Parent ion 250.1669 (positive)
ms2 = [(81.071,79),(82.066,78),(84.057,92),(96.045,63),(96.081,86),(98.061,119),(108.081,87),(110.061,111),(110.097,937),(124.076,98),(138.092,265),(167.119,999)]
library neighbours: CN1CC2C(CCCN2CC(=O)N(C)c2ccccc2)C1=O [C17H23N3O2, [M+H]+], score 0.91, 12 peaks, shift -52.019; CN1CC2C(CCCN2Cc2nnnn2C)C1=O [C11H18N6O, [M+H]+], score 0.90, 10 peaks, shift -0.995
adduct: [M+H]+
candidate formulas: C12H19N5O (+2.7 ppm), C10H24N3O2P (-4.0 ppm), C11H23NO5 (+8.0 ppm); 6 CHNOPSFCl formulas within 10 ppm
formula: C12H19N5O
precursor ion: C12H20N5O+
smiles: CN1CC2C(CCCN2Cc2cnnn2C)C1=O
instrument: Bruker timsTOF Pro 2
collision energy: 40 eV
ccs: 160.2
